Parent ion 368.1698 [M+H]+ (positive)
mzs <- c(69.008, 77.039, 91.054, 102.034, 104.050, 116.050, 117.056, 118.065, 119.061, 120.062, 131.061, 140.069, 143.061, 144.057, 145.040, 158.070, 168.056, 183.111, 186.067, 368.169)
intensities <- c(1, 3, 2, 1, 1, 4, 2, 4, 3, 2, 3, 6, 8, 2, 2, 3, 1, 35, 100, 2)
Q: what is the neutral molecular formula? C17H20F3N5O
Candidate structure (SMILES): CC(N1CCN(C(=O)Nc2ccn(-c3ccccc3)n2)CC1)C(F)(F)F
Which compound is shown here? N-(1-phenyl-1H-pyrazol-3-yl)-4-(1,1,1-trifluoropropan-2-yl)piperazine-1-carboxamide
Instrument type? Bruker timsTOF Pro 2
CE: 20/40/60 eV combined
CCS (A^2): 189.7
